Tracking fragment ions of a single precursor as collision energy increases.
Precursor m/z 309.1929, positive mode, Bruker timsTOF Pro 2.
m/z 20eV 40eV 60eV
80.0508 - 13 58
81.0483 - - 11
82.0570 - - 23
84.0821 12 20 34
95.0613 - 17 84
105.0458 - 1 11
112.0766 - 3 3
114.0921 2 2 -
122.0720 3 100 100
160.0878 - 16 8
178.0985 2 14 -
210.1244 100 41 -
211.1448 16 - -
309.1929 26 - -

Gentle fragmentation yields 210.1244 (C10H16N3O2+) as the main ion, while stronger fragmentation makes 122.0720 (C6H8N3+) the main ion.
ADDUCT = [M+H]+
FRAGMENTS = 211.1448 C11H19N2O2+; 210.1244 C10H16N3O2+; 178.0985 C9H12N3O+; 160.0878 C9H10N3+; 122.0720 C6H8N3+; 105.0458 C6H5N2+; 95.0613 C5H7N2+; 84.0821 C5H10N+
FORMULA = C15H24N4O3
SMILES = CCc1nc(CN2CC(OC)CC2C(=O)N2CCCC2)no1
NAME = 5-ethyl-3-{[(2S,4S)-4-methoxy-2-(pyrrolidine-1-carbonyl)pyrrolidin-1-yl]methyl}-1,2,4-oxadiazole
